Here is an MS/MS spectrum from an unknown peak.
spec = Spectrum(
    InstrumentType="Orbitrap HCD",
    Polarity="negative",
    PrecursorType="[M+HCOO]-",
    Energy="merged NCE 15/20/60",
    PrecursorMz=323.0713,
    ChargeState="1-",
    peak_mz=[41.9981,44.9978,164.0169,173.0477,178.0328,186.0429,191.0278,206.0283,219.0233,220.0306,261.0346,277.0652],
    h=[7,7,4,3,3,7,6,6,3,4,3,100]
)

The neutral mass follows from [M+HCOO]- as 323.0713 - 44.9982 = 278.0731 Da.
Taking C13H14N2O3S from the 22 candidates at 5 ppm (+2.1 ppm error, RDBE 8).
Can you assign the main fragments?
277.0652 C13H13N2O3S-, loss of formic acid from the adduct (CH2O2)
261.0346 C12H9N2O3S-, loss of C2H6O2
220.0306 C10H8N2O2S-, loss of C4H7O3
219.0233 C10H7N2O2S-, loss of C4H8O3
206.0283 C10H8NO2S-, loss of C4H7NO3
191.0278 C9H7N2OS-, loss of C5H8O4
178.0328 C9H8NOS-, loss of C5H7NO4
164.0169 C8H6NOS-, loss of C6H9NO4
41.9981 CNO-, loss of C13H15NO4S; cyanate
Substructure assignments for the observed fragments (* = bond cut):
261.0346 *C1(O)CN(C(=O)c2ccc3c(c2)NC(=O)CS3)C1
164.0169 *c1ccc2c(c1)NC(=O)CS2
What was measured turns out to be CC1(O)CN(C(=O)c2ccc3c(c2)NC(=O)CS3)C1, i.e. C13H14N2O3S.
Be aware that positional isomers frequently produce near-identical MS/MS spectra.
